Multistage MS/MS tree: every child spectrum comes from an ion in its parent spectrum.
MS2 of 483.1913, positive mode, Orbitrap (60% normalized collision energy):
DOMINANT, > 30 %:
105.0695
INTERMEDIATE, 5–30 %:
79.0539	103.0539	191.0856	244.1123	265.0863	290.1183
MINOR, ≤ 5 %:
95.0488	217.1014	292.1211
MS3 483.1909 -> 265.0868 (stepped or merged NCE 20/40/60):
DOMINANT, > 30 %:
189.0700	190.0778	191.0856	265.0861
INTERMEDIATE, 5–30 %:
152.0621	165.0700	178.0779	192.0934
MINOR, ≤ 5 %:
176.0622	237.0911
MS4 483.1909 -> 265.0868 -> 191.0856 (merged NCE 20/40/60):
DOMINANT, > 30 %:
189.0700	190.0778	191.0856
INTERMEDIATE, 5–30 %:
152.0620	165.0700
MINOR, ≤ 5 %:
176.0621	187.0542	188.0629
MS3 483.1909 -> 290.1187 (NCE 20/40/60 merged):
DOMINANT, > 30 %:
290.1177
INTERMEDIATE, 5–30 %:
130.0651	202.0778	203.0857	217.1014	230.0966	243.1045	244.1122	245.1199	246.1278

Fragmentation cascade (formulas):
C29H27N2O5+ -(C10H11NO3)-> C19H16NO2+
What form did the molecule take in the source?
[M+H]+
Formula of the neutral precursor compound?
C29H26N2O5
Annotation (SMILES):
Cc1noc(-c2ccc(-c3ccc(C4(C(=O)O)CC4)cc3)cc2)c1NC(=O)OC(C)c1ccccc1
